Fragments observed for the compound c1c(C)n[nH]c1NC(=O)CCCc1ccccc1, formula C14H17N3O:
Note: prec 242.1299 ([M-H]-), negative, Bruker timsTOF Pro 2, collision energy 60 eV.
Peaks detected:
MAJOR (above 30% of base peak): 96.058 [C4H6N3-]. MODERATE (5-30%): 65.016 [C3HN2-] 122.037 [C5H4N3O-].
Collision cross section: 163.6
